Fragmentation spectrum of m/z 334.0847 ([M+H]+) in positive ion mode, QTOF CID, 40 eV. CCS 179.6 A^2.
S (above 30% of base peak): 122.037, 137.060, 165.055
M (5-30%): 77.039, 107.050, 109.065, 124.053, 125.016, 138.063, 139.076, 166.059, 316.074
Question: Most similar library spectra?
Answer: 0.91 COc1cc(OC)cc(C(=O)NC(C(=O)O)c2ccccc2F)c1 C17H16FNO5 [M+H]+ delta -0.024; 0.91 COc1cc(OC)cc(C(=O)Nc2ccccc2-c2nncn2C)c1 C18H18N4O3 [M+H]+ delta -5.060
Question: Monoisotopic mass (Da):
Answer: 333.0768
Question: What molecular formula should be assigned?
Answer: C17H16ClNO4
Question: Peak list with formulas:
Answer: 316.074 C17H15ClNO3+, 165.055 C9H9O3+, 139.076 C8H11O2+, 137.060 C8H9O2+, 125.016 C7H6Cl+, 109.065 C7H9O+, 107.050 C7H7O+, 77.039 C6H5+
Question: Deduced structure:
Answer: COc1cc(OC)cc(C(=O)Nc2cc(Cl)cc3c2OCC3)c1
Question: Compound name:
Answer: N-(5-chloro-2,3-dihydro-1-benzofuran-7-yl)-3,5-dimethoxybenzamide
